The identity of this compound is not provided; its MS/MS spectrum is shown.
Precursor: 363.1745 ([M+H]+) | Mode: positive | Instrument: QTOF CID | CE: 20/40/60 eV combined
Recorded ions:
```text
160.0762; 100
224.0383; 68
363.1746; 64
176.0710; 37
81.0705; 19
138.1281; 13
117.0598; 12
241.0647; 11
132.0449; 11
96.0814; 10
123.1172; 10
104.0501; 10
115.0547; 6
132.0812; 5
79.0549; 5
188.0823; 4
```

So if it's [M+H]+, the molecule itself is 363.1745 - 1.0073 = 362.1672 Da.
73 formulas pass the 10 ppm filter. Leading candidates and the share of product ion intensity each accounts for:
C17H20F2N6O +1.5 ppm, 83%
C19H26N2O3S +2.2 ppm, 93%
C15H25F2N4O2P -3.0 ppm, 70%
C13H27N6O2PS +5.1 ppm, 70%
Fragment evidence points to C19H26N2O3S; deviation +2.2 ppm, 8 rings plus double bonds.
Breaking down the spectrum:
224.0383 C10H10NO3S+, loss of C9H17N
160.0762 C10H10NO+, loss of C9H17NO2S
138.1281 C9H16N+, loss of C10H11NO3S
117.0598 C5H11NS+, loss of C14H16NO3
81.0705 C6H9+, loss of C13H18N2O3S
The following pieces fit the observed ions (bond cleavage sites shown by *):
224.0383 *S(=O)(=O)c1ccc(N2CCCC2=O)cc1
160.0762 *c1ccc(N2CCCC2=O)cc1
138.1281 *N1CCCC2CCCCC21
81.0705 *C1CCCCC1*
This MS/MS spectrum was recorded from O=C1CCCN1c1ccc(S(=O)(=O)N2CCCC3CCCCC32)cc1, which has the formula C19H26N2O3S.
